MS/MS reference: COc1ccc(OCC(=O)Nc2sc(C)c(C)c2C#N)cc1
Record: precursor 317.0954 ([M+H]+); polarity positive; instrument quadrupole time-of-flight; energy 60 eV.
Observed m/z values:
+++, over 30%: [77.038	92.027	109.029	136.022]
++, 5 to 30%: [79.054	81.033	94.042	95.049	107.050	111.026	119.061	123.046	124.020	131.062	137.019	138.037	150.026	150.039	151.033	165.048]
Ion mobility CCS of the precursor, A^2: 177.6
